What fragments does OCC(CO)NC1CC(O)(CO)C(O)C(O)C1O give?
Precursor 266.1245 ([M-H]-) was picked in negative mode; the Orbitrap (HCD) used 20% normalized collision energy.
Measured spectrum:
strong (>30%): 266.123 [C10H20NO7-]
medium (5-30%): 164.071 182.081 [C9H12NO3-]
weak (<5%): 248.113 [C10H18NO6-]
